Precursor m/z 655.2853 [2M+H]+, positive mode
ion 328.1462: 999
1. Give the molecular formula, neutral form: C18H18FN3O2
2. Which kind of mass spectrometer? Bruker timsTOF Pro 2
3. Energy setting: 20 eV
4. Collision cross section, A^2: 237.8
